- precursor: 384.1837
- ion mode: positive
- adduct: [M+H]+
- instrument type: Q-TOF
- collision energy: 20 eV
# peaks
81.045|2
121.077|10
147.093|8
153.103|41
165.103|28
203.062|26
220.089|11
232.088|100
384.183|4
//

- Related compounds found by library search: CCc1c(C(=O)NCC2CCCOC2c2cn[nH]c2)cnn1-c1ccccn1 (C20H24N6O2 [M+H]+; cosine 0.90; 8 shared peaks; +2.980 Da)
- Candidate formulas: C20H22FN5O2 (+1.7 ppm), C16H27F2NO7 (+2.3 ppm), C12H26F5N5OS (-3.7 ppm), C13H27F2N7S2 (+7.0 ppm); 64 CHNOPSFCl formulas within 10 ppm
- MolecularFormula: C20H22FN5O2
- Exercise: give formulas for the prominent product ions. 232.088 C12H11FN3O+; 220.089 C11H11FN3O+; 203.062 C11H8FN2O+; 165.103 C9H13N2O+; 153.103 C8H13N2O+
- Annotation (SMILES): Cc1c(C(=O)NCC2CCCOC2c2cn[nH]c2)cnn1-c1ccc(F)cc1
